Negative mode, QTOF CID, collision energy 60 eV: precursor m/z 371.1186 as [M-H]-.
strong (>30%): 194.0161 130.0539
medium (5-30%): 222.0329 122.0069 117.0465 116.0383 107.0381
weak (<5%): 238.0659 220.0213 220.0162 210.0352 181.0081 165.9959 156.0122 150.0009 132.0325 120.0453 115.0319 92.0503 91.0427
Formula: C18H20N4O3S
Rdbe: 11
Groups: phenol; tertiary amine; aniline nitrogen; sulfonamide; benzene ring; piperazine
Smiles: C1(CN2CCN(c3ccc(O)cc3)CC2)=Nc2ccccc2S(=O)(=O)N1
